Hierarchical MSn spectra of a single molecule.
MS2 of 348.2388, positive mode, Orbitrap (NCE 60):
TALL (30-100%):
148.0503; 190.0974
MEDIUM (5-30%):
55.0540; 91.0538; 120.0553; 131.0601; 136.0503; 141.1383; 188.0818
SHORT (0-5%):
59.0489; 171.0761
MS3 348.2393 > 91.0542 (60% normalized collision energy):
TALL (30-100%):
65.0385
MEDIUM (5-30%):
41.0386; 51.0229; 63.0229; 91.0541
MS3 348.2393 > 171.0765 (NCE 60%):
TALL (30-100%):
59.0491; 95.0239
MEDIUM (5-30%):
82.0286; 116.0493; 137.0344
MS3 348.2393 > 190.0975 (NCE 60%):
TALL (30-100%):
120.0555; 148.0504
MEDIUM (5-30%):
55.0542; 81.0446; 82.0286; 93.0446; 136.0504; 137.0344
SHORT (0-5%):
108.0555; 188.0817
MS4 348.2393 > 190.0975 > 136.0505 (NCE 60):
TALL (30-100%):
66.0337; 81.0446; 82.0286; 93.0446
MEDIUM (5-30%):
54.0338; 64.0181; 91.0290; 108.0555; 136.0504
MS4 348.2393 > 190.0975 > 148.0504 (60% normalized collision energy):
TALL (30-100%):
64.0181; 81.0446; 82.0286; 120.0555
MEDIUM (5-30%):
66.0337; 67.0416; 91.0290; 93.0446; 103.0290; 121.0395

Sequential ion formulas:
C18H30N5O2+ -(C8H18N2O)-> C10H12N3O+ -(C4H6)-> C6H6N3O+
C18H30N5O2+ -(C8H18N2O)-> C10H12N3O+ -(C3H6)-> C7H6N3O+
ADDUCT	[M+H]+
FORMULA	C18H29N5O2
SMILES	CC(C)(O)CN1CCN(C(=O)Nc2cccnc2N2CCCC2)CC1
